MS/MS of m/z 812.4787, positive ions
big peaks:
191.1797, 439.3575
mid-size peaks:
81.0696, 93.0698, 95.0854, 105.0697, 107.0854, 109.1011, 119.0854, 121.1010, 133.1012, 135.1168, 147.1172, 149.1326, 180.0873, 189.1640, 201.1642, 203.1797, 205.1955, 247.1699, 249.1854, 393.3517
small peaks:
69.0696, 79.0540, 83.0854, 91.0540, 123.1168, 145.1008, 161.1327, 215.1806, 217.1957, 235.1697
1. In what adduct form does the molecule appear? [M+NH4]+
2. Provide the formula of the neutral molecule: C42H66O14
3. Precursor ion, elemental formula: C42H70NO14+
4. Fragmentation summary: 439.3575 C30H47O2+; 191.1797 C14H23+; 121.1010 C9H13+; 107.0854 C8H11+; 95.0854 C7H11+
5. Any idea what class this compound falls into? Terpene glycosides
6. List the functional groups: carboxylic acid; ester; alcohol; glycoside
7. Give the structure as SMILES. CC1(C)CCC2(C(=O)OC3OC(CO)C(O)C(O)C3O)CCC3(C)C(=CCC4C5(C)CCC(OC6OC(C(=O)O)C(O)C(O)C6O)C(C)(C)C5CCC43C)C2C1
8. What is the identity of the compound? Wedelin
9. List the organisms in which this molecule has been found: Panax japonicus, Chenopodium quinoa, Panax stipuleanatus, Panax ginseng, among others
10. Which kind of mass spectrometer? Orbitrap ID-X
11. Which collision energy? stepped or merged NCE 15/20/60
